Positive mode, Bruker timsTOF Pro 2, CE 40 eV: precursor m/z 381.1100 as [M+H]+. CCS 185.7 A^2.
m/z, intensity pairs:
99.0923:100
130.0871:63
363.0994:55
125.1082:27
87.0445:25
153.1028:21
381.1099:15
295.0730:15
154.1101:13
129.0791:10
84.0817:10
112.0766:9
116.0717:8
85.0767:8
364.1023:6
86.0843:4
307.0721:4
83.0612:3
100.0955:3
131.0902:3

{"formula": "C15H19F3N2O4S", "smiles": "O=C(O)CCCN1CCN(S(=O)(=O)c2cccc(C(F)(F)F)c2)CC1", "name": "4-{4-[3-(trifluoromethyl)benzenesulfonyl]piperazin-1-yl}butanoic acid"}
